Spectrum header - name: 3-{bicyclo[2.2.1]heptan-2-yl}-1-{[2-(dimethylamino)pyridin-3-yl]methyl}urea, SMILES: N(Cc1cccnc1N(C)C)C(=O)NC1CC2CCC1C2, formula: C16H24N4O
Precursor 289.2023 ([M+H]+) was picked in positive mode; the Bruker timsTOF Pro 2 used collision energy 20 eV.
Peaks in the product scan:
above 30% of base peak: m/z 123.0924 / 135.0924 / 178.0982 / 289.2033
CCS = 173.3
